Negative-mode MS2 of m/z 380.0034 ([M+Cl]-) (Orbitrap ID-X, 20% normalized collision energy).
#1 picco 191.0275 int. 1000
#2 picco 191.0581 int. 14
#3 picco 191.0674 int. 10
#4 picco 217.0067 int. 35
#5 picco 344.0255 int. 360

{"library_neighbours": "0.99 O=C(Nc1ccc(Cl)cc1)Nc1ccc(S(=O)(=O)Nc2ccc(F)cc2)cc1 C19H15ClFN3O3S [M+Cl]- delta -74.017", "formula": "C16H12ClN3O2S", "neutral_losses": "ClH (hydrogen chloride) to 344.0255", "smiles": "O=C(NNC(=O)c1csc2ccccc12)Nc1cccc(Cl)c1", "name": "2-(1-benzothien-3-ylcarbonyl)-N-(3-chlorophenyl)hydrazinecarboxamide"}
